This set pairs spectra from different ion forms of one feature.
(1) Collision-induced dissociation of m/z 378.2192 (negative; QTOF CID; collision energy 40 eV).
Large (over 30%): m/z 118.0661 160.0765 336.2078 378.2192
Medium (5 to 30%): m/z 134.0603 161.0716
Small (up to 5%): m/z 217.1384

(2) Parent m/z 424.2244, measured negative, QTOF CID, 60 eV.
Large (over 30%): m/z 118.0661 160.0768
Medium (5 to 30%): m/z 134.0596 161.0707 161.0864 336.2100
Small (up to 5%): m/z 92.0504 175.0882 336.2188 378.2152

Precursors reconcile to 379.2265 from 378.2192 as [M-H]-, 379.2262 from 424.2244 as [M+HCOO]-.
What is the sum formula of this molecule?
C23H29N3O2
Assigned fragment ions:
from the [M+HCOO]- precursor, 336.2100 C21H26N3O-; 161.0707 C9H9N2O-; 160.0768 C10H10NO-; 134.0596 C8H8NO-; 118.0661 C8H8N-
Molecular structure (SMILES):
CC(=O)Nc1cccc(C(C)NC(=O)C2CCN(Cc3ccccc3)CC2)c1
